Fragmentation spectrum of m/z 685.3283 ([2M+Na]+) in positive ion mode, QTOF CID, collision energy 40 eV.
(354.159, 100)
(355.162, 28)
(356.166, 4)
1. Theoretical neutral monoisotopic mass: 331.1696
2. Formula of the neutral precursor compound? C18H22FN3O2
3. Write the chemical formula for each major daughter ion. 354.159 C18H22FN3NaO2+
